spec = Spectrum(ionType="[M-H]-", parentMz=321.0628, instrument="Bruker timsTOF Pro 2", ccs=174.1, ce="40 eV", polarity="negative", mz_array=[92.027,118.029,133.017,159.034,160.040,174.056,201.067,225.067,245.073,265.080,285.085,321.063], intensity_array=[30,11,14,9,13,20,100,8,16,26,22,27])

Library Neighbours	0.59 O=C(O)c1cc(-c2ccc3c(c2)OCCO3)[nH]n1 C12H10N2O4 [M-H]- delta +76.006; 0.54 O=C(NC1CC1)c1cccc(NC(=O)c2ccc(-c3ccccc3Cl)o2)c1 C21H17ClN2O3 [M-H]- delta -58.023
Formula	C13H14ClF3N2O2
Smiles	O=C(NC1CCN(CC(F)(F)F)C1)c1cc(O)ccc1Cl
